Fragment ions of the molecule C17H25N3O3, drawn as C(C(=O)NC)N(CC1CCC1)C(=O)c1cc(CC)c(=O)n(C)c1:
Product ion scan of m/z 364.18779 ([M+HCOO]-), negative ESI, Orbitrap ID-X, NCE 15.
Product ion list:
44.99768 100; 181.09772 22 C9H13N2O2-; 261.16037 24 C15H21N2O2-; 318.18204 47 C17H24N3O3-
